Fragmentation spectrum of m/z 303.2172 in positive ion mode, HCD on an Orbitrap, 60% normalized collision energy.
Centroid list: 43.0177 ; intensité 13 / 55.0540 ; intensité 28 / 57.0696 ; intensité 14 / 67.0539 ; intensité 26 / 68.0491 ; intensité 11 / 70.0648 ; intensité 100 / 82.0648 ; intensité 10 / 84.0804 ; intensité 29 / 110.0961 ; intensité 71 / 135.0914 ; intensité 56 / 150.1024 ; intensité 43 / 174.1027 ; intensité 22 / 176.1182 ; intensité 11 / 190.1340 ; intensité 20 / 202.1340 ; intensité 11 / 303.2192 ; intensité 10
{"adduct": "[M+H]+", "neutral_mass": "302.2107", "precursor_ion": "C17H27N4O+", "fragments": "150.1024 C8H12N3+, 135.0914 C8H11N2+, 110.0961 C7H12N+, 84.0804 C5H10N+, 70.0648 C4H8N+", "diagnostic_ions": "70.0648 = pyrrolinium (proline/pyrrolidine immonium); 57.0696 = butyl cation", "formula": "C17H26N4O", "rdbe": "7", "groups": "tertiary amine, aniline nitrogen, pyrrolidine, pyrimidine", "smiles": "Cc1cc(NC2CCN(C3CCOCC3)C2)nc(C2CC2)n1"}
